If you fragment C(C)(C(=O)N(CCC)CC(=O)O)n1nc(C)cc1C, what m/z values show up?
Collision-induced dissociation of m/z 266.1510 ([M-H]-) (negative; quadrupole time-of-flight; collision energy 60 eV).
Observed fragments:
90.0374 -> 0.088
91.0572 -> 0.081
93.0442 -> 0.056 = C5H5N2-
95.0613 -> 1.000 = C5H7N2-
106.0409 -> 0.088
108.0458 -> 0.221 = C6H6NO-
116.0719 -> 0.041 = C5H10NO2-
121.0771 -> 0.383 = C7H9N2-
133.0393 -> 0.123 = C7H5N2O-
149.0726 -> 0.263 = C8H9N2O-
CCS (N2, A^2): 166.7
